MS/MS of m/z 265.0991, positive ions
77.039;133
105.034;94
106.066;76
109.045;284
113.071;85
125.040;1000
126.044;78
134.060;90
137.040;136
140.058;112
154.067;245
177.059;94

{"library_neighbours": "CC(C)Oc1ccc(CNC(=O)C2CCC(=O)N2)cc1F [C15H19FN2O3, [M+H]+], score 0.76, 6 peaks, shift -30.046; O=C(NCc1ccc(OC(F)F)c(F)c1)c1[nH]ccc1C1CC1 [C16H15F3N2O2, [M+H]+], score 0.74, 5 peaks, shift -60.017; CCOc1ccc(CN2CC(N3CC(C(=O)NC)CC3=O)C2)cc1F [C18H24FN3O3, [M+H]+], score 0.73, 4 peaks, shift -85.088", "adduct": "[M+H]+", "candidate_formulas": "C10H14F2N2O4 (-1.3 ppm), C13H13FN2O3 (+3.0 ppm), C13H16N2O2S (-5.4 ppm), C10H17FN2O3S (-9.7 ppm); 26 CHNOPSFCl formulas within 10 ppm", "formula": "C13H13FN2O3", "fragments": "154.067 C8H9FNO+, 125.040 C7H6FO+, 109.045 C7H6F+", "groups": "lactam, phenol, benzene ring, piperazine, aryl fluoride", "smiles": "O=C1NC2(CC2)C(=O)NC1Cc1ccc(O)c(F)c1", "instrument": "Bruker timsTOF Pro 2", "collision_energy": "40 eV", "ccs": "160.5"}
